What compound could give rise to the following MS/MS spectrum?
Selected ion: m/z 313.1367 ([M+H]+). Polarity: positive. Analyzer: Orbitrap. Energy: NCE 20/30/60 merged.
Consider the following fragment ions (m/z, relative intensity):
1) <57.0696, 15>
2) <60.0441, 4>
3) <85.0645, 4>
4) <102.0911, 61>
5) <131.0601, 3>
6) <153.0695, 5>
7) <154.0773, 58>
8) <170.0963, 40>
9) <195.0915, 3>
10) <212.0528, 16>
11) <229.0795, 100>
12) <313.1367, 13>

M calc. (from [M+H]+): 313.1367 - 1.0073 = 312.1294 Da
Mass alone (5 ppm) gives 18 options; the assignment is C18H20N2OS, error -0.7 ppm, RDBE 10.
Here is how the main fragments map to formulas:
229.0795 C13H13N2S+, loss of C5H8O
212.0528 C13H10NS+, loss of C5H11NO
170.0963 C12H12N+, loss of C6H9NOS
154.0773 C12H10+, loss of C6H11N2OS
153.0695 C12H9+, loss of C6H12N2OS
102.0911 C5H12NO+, loss of C13H9NS
57.0696 C4H9+, loss of C14H12N2OS; butyl cation
Rough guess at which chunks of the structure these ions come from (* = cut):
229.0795 *NC(=S)Nc1ccc2c3c(cccc13)CC2
212.0528 *C(=S)Nc1ccc2c3c(cccc13)CC2
170.0963 *Nc1ccc2c3c(cccc13)CC2
154.0773 *c1ccc2c3c(cccc13)CC2
What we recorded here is N-(1,2-dihydroacenaphthylen-5-ylcarbamothioyl)-3-methylbutanamide, with formula C18H20N2OS and SMILES CC(C)CC(=O)NC(=S)Nc1ccc2c3c(cccc13)CC2.
